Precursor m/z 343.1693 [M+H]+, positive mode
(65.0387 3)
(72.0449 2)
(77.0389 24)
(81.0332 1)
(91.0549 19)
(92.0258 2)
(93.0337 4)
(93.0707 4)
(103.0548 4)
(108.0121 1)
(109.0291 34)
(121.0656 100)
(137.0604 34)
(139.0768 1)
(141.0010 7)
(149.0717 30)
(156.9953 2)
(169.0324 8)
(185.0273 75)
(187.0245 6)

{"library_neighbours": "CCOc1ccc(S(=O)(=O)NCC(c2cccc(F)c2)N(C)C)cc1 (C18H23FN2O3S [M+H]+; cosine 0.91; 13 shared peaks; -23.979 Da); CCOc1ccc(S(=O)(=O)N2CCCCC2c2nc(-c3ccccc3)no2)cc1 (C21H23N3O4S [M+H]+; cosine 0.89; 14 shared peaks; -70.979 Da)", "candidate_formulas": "C16H26N2O4S (+2.0 ppm), C12H26N2O9 (-5.3 ppm), C18H24F2O4 (-6.6 ppm); 56 CHNOPSFCl formulas within 10 ppm", "formula": "C16H26N2O4S", "fragments": "185.0273 C8H9O3S+; 169.0324 C8H9O2S+; 141.0010 C6H5O2S+; 121.0656 C8H9O+; 103.0548 C8H7+; 93.0707 C7H9+; 91.0549 C7H7+; 77.0389 C6H5+", "diagnostic_ions": "77.0389 = phenyl", "smiles": "CCOc1ccc(S(=O)(=O)NC(CC(C)C)C(=O)N(C)C)cc1", "name": "2-(4-ethoxybenzenesulfonamido)-N,N,4-trimethylpentanamide", "instrument": "Bruker timsTOF Pro 2", "collision_energy": "40 eV", "ccs": "182.4"}
